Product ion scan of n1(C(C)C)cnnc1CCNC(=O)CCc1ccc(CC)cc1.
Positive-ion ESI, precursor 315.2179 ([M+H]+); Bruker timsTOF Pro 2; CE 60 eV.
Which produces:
96.0568 100 C4H6N3+
84.0569 41 C3H6N3+
119.0865 33 C9H11+
91.0554 23 C7H7+
113.0832 17 C4H9N4+
105.0708 10 C8H9+
117.0708 8 C9H9+
104.0627 5 C8H8+
CCS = 173.9
